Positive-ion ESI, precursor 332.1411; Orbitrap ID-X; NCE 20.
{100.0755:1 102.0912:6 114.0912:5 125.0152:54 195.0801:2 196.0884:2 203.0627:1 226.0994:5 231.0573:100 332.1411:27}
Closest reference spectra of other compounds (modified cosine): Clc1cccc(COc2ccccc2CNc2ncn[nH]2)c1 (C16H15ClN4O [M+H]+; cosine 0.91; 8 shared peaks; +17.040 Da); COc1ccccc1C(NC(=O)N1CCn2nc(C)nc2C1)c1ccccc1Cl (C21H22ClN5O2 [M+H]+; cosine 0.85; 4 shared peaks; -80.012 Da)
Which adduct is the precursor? [M+H]+
Predicted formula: C19H22ClNO2
Best-matching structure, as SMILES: Clc1ccc(COc2ccccc2CNCC2CCCO2)cc1
